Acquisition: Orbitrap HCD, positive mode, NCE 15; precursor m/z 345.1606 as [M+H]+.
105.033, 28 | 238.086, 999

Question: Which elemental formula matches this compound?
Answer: C22H20N2O2
Question: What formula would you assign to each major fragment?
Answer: 238.086 C15H12NO2+
Question: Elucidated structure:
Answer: CN(C(=O)c1ccccc1)c1ccccc1C(=O)NCc1ccccc1
